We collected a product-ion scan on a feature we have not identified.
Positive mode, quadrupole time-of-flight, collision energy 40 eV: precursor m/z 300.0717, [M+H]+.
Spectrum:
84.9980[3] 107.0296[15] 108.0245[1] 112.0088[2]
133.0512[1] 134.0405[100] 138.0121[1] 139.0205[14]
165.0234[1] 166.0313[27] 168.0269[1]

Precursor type [M+H]+; M(neutral) = 300.0717 - 1.0073 = 299.0644 Da.
Of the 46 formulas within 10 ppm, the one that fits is C14H10FN5S (+1.1 ppm, RDBE 12).
Interpreting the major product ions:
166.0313 C6H6N4S+, loss of C8H5FN
134.0405 C8H5FN+, loss of C6H6N4S
107.0296 C7H4F+, loss of C7H7N5S
Each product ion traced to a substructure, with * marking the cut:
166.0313 *Sc1ncnc2c1cnn2C
134.0405 *Cc1cc(C#N)ccc1F
107.0296 *Cc1cc(*)ccc1F
Thus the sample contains 4-fluoro-3-[({1-methyl-1H-pyrazolo[3,4-d]pyrimidin-4-yl}sulfanyl)methyl]benzonitrile (C14H10FN5S), drawn as Cn1ncc2c(SCc3cc(C#N)ccc3F)ncnc21.
